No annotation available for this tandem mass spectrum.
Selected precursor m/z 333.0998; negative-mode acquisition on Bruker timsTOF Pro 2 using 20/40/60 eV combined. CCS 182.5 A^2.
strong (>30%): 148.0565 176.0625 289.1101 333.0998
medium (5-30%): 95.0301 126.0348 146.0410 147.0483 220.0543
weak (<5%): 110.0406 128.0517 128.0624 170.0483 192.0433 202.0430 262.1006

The [M-H]- assignment implies a neutral mass of 333.0998 + 1.0073 = 334.1071 Da.
Searched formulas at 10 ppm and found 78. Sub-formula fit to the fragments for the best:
C9H16FN8O3P +1.1 ppm, 100%
C15H15FN4O4 -2.0 ppm, 100%
C14H18F3N2O2P +3.8 ppm, 99%
Coverage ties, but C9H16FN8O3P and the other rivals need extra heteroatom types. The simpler C15H15FN4O4 is right (-2.0 ppm; RDBE 10).
Top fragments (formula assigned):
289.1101 C14H14FN4O2-, loss of carbon dioxide (CO2)
176.0625 C9H7FN3-, loss of C6H7NO4
95.0301 C6H4F-, loss of C9H10N4O4
Spectrum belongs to 4-[1-(4-fluorophenyl)-5-methyl-1H-1,2,3-triazole-4-carbonyl]morpholine-3-carboxylic acid (C15H15FN4O4); structure given as Cc1c(C(=O)N2CCOCC2C(=O)O)nnn1-c1ccc(F)cc1.
